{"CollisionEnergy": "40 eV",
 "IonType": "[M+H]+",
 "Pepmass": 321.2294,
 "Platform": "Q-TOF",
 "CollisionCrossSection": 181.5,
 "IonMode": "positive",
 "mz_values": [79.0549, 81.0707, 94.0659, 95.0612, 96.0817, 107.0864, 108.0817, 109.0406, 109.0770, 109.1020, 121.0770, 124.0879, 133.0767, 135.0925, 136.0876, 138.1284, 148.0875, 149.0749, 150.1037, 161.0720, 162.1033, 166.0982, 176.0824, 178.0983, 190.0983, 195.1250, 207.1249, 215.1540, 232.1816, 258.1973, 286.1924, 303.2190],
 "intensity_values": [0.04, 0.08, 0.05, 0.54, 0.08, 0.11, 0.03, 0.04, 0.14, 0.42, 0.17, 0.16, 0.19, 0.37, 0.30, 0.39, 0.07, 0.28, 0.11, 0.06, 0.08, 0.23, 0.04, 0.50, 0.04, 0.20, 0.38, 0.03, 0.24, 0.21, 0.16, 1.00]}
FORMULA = C17H28N4O2
FRAGMENTS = 303.2190 C17H27N4O+; 178.0983 C9H12N3O+; 138.1284 C9H16N+; 109.1020 C8H13+; 95.0612 C5H7N2+
NEUTRAL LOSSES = H2O (water) to 303.2190
SMILES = CC1CCC(O)(CN2CC(C(N)=O)C(c3cnn(C)c3)C2)CC1
